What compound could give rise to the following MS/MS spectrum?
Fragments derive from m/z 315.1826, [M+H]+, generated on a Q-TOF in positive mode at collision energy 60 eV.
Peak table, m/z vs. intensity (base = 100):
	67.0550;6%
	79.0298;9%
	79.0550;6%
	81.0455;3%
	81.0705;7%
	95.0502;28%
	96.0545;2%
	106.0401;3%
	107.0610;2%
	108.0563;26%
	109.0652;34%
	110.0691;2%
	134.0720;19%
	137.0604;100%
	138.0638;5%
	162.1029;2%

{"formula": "C17H22N4O2", "name": "2,4,5-trimethyl-N-[1-(pyrimidin-2-yl)piperidin-4-yl]furan-3-carboxamide", "smiles": "Cc1oc(C)c(C(=O)NC2CCN(c3ncccn3)CC2)c1C"}
